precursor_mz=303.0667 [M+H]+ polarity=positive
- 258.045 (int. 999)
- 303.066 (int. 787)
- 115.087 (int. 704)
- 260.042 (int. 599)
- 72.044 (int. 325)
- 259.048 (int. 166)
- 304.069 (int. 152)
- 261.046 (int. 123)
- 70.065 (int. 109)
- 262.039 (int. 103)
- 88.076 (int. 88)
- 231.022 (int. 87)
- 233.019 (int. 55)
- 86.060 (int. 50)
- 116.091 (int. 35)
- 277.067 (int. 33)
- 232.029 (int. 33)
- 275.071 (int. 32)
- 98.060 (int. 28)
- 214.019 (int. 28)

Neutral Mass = 302.0589
Candidate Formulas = C6H16Cl2N8S (-0.5 ppm), C20H6N4 (+0.6 ppm), C13H16Cl2N2O2 (+1.8 ppm), C10H4F2N10 (+1.9 ppm), C11H15Cl2F3N2 (+9.9 ppm); 66 CHNOPSFCl formulas within 10 ppm
Formula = C13H16Cl2N2O2
Fragments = 258.045 C12H14Cl2NO+, 115.087 C5H11N2O+, 88.076 C4H10NO+, 72.044 C3H6NO+, 70.065 C4H8N+
Neutral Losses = CH3NO (formamide (or NH3 + CO)) to 258.045
Smiles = CC(C(N)=O)N1CCOC(c2ccc(Cl)c(Cl)c2)C1
Instrument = Bruker timsTOF Pro 2
Collision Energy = 20 eV
Ccs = 172.3
